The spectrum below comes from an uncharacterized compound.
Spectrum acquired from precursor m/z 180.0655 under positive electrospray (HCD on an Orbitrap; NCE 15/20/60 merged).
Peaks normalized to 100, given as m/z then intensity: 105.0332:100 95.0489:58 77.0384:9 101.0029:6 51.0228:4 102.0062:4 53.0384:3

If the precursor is [M+H]+, then M = 180.0655 - 1.0073 = 179.0582 Da.
3 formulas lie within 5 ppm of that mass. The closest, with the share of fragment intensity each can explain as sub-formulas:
C9H9NO3 -0.1 ppm, 95%
C7H11F2NS +1.1 ppm, 4%
C4H10ClN5O +4.7 ppm, 5%
m/z 77.0384 -> C6H5+ (from C9H9NO3); no match within C4H10ClN5O.
Fragment-based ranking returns C9H9NO3; error = -0.1 ppm, RDBE = 6.
The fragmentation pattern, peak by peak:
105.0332 C7H5O+, loss of glycine (C2H5NO2); benzoyl
77.0384 C6H5+, loss of C3H5NO3; phenyl
Matched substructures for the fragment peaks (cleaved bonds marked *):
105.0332 *C(=O)c1ccccc1
77.0384 *c1ccccc1
Anyone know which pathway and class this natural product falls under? Amino acids and Peptides > Small peptides > Aminoacids
Exam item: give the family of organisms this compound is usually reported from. Hominidae
The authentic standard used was Hippuric acid, C9H9NO3, SMILES O=C(O)CNC(=O)c1ccccc1.
